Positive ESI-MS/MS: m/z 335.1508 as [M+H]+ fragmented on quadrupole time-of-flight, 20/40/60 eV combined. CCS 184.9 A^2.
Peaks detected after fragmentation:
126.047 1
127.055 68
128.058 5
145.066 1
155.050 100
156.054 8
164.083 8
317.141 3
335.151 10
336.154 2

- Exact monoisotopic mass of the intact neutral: 334.1430
- Precursor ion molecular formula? C19H19N4O2+
- Exercise: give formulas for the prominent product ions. 164.083 C8H10N3O+, 155.050 C11H7O+, 127.055 C10H7+
- What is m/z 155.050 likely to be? C11H7O+
- Product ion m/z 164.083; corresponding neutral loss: C11H9NO
- Composition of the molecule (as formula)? C19H18N4O2
- RDBE: 13
- Substructures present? amide, lactam, benzene ring, pyrazole
- Enter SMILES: Cn1cc(N2CCC(NC(=O)c3ccc4ccccc4c3)C2=O)cn1
